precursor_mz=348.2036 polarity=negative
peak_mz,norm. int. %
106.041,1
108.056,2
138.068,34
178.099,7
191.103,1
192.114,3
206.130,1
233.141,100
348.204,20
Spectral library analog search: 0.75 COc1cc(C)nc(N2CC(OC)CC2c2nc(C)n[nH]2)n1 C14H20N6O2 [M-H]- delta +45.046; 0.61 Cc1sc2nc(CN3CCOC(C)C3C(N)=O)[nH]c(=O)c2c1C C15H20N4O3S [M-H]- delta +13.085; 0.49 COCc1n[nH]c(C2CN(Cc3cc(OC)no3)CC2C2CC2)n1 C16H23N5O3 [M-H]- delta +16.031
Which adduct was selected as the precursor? [M-H]-
Candidate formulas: C15H29F2N5S (-0.9 ppm), C17H27N5O3 (-1.5 ppm), C15H32N3O4P (-6.2 ppm), C18H25F2N5 (+8.8 ppm); 18 CHNOPSFCl formulas within 10 ppm
Elemental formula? C17H27N5O3
Formula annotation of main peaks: 233.141 C12H17N4O-; 178.099 C9H12N3O-; 138.068 C6H8N3O-
Can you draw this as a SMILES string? COCc1n[nH]c(C2CN(CC(=O)N3CCOCC3)CC2C2CC2)n1
Instrument: Bruker timsTOF Pro 2
Which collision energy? 40 eV
CCS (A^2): 185.7
